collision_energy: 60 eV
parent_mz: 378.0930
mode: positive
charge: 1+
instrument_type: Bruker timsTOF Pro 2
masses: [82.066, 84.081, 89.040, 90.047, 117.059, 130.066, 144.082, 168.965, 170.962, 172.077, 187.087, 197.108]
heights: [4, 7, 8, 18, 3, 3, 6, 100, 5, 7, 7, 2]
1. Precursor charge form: [M+H]+
2. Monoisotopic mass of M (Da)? 377.0851
3. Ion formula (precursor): C16H21BrN5O+
4. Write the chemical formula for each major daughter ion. 168.965 C7H6Br+; 130.066 C9H8N+; 90.047 C7H6+; 89.040 C7H5+; 84.081 C5H10N+; 82.066 C5H8N+
5. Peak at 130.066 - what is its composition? C9H8N+
6. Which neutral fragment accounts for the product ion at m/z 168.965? C9H15N5O
7. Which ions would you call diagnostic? 84.081 = tetrahydropyridinium (piperidine type)
8. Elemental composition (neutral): C16H20BrN5O
9. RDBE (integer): 9
10. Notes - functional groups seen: amide, secondary amine, benzene ring, piperidine, aryl bromide
11. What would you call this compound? N-[(2-bromophenyl)methyl]-N-methyl-1-(piperidin-4-yl)-1H-1,2,3-triazole-4-carboxamide
12. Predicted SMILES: C(c1ccccc1Br)N(C)C(=O)c1cn(C2CCNCC2)nn1
